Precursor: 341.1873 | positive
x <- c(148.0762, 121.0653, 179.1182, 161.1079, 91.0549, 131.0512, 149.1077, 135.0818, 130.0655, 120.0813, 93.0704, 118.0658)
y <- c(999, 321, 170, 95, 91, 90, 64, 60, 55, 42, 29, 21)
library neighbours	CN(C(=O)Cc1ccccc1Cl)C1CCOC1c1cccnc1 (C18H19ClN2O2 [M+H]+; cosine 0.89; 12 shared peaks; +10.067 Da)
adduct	[M+H]+
candidate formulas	C13H24N8OS (+1.9 ppm), C18H21FN6 (-3.4 ppm), C20H24N2O3 (+3.9 ppm), C17H28N2O3S (-6.0 ppm), C20H27ClF2 (+9.1 ppm); 40 CHNOPSFCl formulas within 10 ppm
formula	C20H24N2O3
fragments	179.1182 C10H15N2O+, 161.1079 C10H13N2+, 149.1077 C9H13N2+, 148.0762 C9H10NO+, 135.0818 C9H11O+, 131.0512 C9H7O+, 121.0653 C8H9O+, 91.0549 C7H7+
smiles	COc1ccccc1CCC(=O)N(C)C1CCOC1c1cccnc1
instrument	Bruker timsTOF Pro 2
collision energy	40 eV
